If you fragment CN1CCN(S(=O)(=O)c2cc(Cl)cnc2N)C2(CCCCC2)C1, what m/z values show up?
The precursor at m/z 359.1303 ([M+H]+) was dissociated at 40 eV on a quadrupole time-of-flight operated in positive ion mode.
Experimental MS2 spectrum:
-----
> 127.007 [1000]
> 234.010 [684]
> 190.968 [595]
> 95.086 [572]
> 138.129 [412]
> 359.132 [392]
> 126.128 [349]
> 129.022 [148]
> 143.002 [134]
> 152.144 [127]
> 125.120 [125]
> 277.052 [121]
> 124.113 [111]
> 265.052 [109]
> 85.076 [99]
> 137.039 [99]
-----
CCS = 176.9
